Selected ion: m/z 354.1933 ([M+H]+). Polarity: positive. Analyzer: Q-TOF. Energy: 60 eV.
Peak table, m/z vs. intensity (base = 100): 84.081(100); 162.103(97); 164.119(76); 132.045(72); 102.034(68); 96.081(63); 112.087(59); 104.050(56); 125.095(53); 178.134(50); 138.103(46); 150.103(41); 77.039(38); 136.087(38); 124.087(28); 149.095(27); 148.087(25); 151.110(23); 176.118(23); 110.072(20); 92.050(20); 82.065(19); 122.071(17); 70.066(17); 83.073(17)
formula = C19H23N5O2
name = 2-(2-oxo-2-{2-[5-(propan-2-yl)-1H-1,2,4-triazol-3-yl]piperidin-1-yl}ethoxy)benzonitrile
smiles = CC(C)c1nc(C2CCCCN2C(=O)COc2ccccc2C#N)n[nH]1
